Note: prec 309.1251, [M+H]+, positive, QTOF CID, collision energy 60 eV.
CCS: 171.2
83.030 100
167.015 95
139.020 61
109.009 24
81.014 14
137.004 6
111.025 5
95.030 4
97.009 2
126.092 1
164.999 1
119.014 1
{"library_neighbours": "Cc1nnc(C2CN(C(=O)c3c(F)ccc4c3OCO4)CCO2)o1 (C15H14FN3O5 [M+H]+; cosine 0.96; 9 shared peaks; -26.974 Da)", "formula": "C15H17FN2O4", "groups": "amide, tertiary amine, benzene ring, morpholine, pyrrolidine, aryl fluoride", "smiles": "CN1CCOC2CN(C(=O)c3c(F)ccc4c3OCO4)CC21", "name": "rac-(4aR,7aS)-6-(5-fluoro-1,3-dioxaindane-4-carbonyl)-4-methyl-octahydropyrrolo[3,4-b][1,4]oxazine"}
